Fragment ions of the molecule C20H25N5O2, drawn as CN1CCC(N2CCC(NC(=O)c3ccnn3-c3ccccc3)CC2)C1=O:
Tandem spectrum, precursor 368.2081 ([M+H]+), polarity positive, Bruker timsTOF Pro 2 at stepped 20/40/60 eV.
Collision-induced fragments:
82.066 3
98.061 2
99.092 11
110.097 14
116.050 4
127.087 35
153.103 3
171.056 28
181.134 22
240.113 5
254.129 4
297.171 16
368.209 100
